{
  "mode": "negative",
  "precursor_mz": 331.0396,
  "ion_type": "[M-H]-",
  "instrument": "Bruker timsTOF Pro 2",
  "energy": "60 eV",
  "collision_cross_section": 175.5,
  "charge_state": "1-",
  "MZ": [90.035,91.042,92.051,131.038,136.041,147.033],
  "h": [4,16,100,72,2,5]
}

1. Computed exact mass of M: 332.0467
2. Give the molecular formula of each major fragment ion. 131.038 C8H5NO-, 92.051 C6H6N-, 90.035 C6H4N-
3. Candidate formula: C15H12N2O5S
4. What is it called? 3-(2-oxo-2,3-dihydro-1H-indole-5-sulfonamido)benzoic acid
5. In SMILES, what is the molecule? O=C1Cc2cc(S(=O)(=O)Nc3cccc(C(=O)O)c3)ccc2N1
